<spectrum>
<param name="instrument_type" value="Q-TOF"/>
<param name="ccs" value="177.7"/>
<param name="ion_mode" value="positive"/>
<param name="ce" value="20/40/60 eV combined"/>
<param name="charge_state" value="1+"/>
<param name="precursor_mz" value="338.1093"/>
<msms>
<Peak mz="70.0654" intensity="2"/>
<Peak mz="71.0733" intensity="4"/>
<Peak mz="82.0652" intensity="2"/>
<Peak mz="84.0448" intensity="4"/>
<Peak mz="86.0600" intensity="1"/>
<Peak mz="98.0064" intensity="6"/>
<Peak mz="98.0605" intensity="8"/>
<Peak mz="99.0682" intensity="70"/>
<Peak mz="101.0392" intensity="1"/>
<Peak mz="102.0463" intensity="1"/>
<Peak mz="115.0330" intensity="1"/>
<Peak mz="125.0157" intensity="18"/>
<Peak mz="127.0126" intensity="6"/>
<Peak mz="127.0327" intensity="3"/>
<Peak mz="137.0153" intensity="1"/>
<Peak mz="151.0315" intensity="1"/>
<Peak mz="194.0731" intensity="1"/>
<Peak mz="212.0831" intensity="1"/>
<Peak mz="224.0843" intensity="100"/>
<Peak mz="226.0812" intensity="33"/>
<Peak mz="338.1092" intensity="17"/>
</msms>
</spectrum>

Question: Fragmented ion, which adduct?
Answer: [M+H]+
Question: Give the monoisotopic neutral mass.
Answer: 337.1016
Question: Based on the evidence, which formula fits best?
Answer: C16H20ClN3OS
Question: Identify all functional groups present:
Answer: secondary amine; tertiary amine; benzene ring; morpholine; thiazole; aryl chloride
Question: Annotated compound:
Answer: [(4-chlorophenyl)(4-methylmorpholin-2-yl)methyl][(1,3-thiazol-4-yl)methyl]amine
Question: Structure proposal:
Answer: CN1CCOC(C(NCc2cscn2)c2ccc(Cl)cc2)C1
